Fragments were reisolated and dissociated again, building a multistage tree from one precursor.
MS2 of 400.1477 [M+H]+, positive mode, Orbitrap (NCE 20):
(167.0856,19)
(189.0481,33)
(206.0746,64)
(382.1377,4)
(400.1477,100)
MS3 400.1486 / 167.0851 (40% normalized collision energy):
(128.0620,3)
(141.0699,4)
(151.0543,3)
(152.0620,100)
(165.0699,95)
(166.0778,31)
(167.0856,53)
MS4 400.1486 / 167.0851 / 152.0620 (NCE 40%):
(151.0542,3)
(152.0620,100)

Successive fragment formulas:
C24H22N3OS+, minus C11H11N3OS gives C13H11+, minus CH3 gives C12H8+
Suggest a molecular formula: C24H21N3OS
Propose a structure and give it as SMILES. O=C(NCCc1csc(-c2ccccn2)n1)C(c1ccccc1)c1ccccc1
